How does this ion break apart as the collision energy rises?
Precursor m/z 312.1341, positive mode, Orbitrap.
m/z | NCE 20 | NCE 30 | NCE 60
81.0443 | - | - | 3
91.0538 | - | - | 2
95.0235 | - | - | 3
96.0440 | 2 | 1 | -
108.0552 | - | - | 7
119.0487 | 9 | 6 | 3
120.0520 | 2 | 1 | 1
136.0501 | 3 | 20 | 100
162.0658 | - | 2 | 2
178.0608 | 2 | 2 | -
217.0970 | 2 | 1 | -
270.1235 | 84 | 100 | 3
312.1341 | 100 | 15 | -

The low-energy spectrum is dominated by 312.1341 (C17H18N3O3+), the high-energy spectrum by 136.0501 (C6H6N3O+).
1. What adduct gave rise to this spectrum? [M+H]+
2. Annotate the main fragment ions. 270.1235 C15H16N3O2+; 136.0501 C6H6N3O+
3. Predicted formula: C17H17N3O3
4. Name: N-[7-(4-methoxyphenyl)-5-oxo-7,8-dihydro-6H-quinazolin-2-yl]acetamide
5. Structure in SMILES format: COc1ccc(C2CC(=O)c3cnc(NC(C)=O)nc3C2)cc1
